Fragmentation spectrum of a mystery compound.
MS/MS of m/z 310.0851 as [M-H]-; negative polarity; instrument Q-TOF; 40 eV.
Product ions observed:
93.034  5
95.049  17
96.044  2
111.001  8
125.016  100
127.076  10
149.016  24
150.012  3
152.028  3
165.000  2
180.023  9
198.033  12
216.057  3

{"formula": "C15H18ClNO4", "smiles": "COC1CC(C(=O)N(CC(=O)O)Cc2ccc(Cl)cc2)C1"}
